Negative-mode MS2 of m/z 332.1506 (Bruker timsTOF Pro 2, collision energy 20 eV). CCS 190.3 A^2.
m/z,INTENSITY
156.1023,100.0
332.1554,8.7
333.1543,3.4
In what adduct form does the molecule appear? [M-H]-
Monoisotopic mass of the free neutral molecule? 333.1576
Candidate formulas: C18H23NO5 (+0.8 ppm), C13H24ClN5O3 (+3.3 ppm), C12H24N5O4P (+3.9 ppm), C16H28FNOS2 (-5.3 ppm); 38 CHNOPSFCl formulas within 10 ppm
Anyone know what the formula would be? C18H23NO5
Determine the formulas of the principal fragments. 156.1023 C8H14NO2-
What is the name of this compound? 3-{1-[2-(2,3-dihydro-1,4-benzodioxin-6-yl)acetyl]piperidin-2-yl}propanoic acid
Which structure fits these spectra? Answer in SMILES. O=C(O)CCC1CCCCN1C(=O)Cc1ccc2c(c1)OCCO2
